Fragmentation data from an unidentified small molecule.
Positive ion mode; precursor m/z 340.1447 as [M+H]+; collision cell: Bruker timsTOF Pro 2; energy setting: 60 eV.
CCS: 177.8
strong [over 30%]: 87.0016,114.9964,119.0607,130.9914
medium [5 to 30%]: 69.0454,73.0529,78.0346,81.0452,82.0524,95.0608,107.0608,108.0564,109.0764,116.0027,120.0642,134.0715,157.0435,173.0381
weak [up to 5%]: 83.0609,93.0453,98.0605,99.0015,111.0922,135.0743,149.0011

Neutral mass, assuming [M+H]+: 340.1447 - 1.0073 = 339.1374 Da.
We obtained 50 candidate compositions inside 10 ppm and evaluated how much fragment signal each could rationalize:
C14H21N5O3S +2.7 ppm, 100%
C10H20F2N7O2P -2.9 ppm, 100%
C16H22ClN3O3 +7.2 ppm, 94%
Equal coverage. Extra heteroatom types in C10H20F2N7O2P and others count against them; C14H21N5O3S stands (+2.7 ppm, RDBE 7).
Main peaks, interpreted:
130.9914 C3H3N2O2S+, loss of C11H19N3O
119.0607 C7H7N2+, loss of C7H15N3O3S
114.9964 C3H3N2OS+, loss of C11H19N3O2
87.0016 C2H3N2S+, loss of C12H19N3O3
81.0452 C4H5N2+, loss of C10H17N3O3S
Possible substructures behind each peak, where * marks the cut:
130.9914 *n1cnc(S(*)(=O)=O)c1
81.0452 *C(*)c1ncc[nH]1
What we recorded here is 4-{[(4R)-2-(1H-imidazol-2-yl)-4-methoxypyrrolidin-1-yl]sulfonyl}-1-(propan-2-yl)-1H-imidazole, with formula C14H21N5O3S and SMILES COC1CC(c2ncc[nH]2)N(S(=O)(=O)c2cn(C(C)C)cn2)C1.
